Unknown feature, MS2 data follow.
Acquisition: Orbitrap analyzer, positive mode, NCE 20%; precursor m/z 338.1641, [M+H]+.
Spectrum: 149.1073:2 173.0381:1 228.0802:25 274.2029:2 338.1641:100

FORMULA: C15H23N5O2S
SMILES: CCn1cc(S(=O)(=O)N2CCCC(c3ccn(C)n3)C2)nc1C
